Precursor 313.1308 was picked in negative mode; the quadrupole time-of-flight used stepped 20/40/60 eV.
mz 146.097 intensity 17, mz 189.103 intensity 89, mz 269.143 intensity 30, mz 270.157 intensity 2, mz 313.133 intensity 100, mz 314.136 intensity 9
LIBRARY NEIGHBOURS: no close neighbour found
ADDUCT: [M-H]-
CANDIDATE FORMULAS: C16H18N4O3 (+0.6 ppm), C9H24ClN6O2P (-1.9 ppm), C10H20F2N4O5 (-6.7 ppm), C16H18F4N2 (-8.1 ppm); 41 CHNOPSFCl formulas within 10 ppm
FORMULA: C16H18N4O3
SMILES: O=C(O)Cn1ccc(NC(=O)C2(c3cccnc3)CCCC2)n1
